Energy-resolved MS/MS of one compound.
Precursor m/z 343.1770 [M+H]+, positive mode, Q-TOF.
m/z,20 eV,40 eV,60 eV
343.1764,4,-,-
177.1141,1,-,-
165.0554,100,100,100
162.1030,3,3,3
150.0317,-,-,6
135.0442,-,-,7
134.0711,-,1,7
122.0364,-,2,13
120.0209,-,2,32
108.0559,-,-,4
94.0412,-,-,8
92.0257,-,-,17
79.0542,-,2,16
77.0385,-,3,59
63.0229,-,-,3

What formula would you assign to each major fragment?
165.0554 C9H9O3+, 92.0257 C4H2N3+, 79.0542 C6H7+, 77.0385 C6H5+
Q: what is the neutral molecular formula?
C18H22N4O3
Structure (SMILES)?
COc1cc(CNC2CCCN(c3ncccn3)C2)cc2c1OCO2
